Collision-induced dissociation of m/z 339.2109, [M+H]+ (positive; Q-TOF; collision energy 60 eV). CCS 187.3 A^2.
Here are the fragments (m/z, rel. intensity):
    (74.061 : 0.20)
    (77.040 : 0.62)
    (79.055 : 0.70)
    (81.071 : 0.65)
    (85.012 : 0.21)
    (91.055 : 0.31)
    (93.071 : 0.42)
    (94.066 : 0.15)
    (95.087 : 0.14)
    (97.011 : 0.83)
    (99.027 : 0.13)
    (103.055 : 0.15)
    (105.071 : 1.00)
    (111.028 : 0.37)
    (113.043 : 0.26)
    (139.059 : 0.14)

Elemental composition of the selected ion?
C18H31N2O2S+
Best-fit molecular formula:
C18H30N2O2S
Ring/double-bond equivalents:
5
Substructures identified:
urea, thioether
Elucidated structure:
O=C(NC1CCCC(C2CC2)C1)NC1CCOC2(CCSC2)C1
